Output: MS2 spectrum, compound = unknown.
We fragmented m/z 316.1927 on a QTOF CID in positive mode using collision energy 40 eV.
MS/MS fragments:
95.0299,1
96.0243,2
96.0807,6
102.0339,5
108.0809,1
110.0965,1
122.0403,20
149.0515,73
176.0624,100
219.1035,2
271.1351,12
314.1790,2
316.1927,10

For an [M+H]+ ion, the uncharged species has mass 316.1927 - 1.0073 = 315.1854 Da.
The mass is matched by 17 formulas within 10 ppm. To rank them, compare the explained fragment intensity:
C17H22FN5 -1.6 ppm, 100%
C12H25N7OS +4.1 ppm, 55%
C16H29NO3S -4.4 ppm, 52%
C13H26N5O2P +9.6 ppm, 41%
C17H27F2NS +7.0 ppm, 21%
Assigning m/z 95.0299 as C6H4F+ works for C17H22FN5; the same peak has no subformula in C12H25N7OS.
Taking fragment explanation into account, C17H22FN5 ranks highest (-1.6 ppm; RDBE 9).
Top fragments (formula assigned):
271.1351 C15H16FN4+, loss of C2H7N
176.0624 C9H7FN3+, loss of C8H16N2
122.0403 C7H5FN+, loss of C10H18N4
102.0339 C7H4N+, loss of C10H19FN4
96.0807 C6H10N+, loss of C11H13FN4
Candidate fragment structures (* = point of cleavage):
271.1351 *C1(C)CN(Cc2ccc(-n3cncn3)c(F)c2)CC1(*)C
176.0624 *Cc1ccc(-n2cncn2)c(F)c1
96.0807 *C1(C)CNCC1(*)C
The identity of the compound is CC12CNCC1(C)CN(Cc1ccc(-n3cncn3)c(F)c1)C2, formula C17H22FN5.
